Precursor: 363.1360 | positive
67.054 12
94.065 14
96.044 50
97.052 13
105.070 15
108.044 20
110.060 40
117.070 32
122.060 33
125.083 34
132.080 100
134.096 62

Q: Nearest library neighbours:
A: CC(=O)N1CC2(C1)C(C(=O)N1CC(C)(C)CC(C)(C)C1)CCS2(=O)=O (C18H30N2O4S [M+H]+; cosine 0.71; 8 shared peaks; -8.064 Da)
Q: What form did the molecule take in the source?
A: [M+H]+
Q: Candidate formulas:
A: C19H15FN6O (-1.1 ppm), C9H21F3N8S2 (+1.3 ppm), C13H20ClF5N4 (-2.6 ppm), C21H19ClN4 (-3.0 ppm), C18H22N2O4S (-3.6 ppm); 51 CHNOPSFCl formulas within 5 ppm
Q: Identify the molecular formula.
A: C18H22N2O4S
Q: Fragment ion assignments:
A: 134.096 C9H12N+; 132.080 C9H10N+; 96.044 C5H6NO+
Q: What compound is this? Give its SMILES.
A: CC(=O)N1CC2(C1)C(C(=O)N1CCc3ccccc3C1)CCS2(=O)=O
Q: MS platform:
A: Orbitrap ID-X
Q: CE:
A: NCE 60
